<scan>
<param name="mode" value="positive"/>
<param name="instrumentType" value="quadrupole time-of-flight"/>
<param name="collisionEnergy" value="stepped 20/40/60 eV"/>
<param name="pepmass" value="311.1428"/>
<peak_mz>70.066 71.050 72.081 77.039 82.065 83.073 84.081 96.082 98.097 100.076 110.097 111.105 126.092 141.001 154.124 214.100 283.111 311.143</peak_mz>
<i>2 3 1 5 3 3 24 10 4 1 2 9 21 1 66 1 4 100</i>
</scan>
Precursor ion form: [M+H]+
Best-fit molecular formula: C15H22N2O3S
Connectivity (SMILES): C1(NS(=O)(=O)c2ccccc2)CCCN(C2CCOC2)C1
